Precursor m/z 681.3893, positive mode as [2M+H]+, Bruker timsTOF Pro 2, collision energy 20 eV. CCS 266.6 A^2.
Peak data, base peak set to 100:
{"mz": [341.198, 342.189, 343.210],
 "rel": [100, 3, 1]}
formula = C19H24N4O2
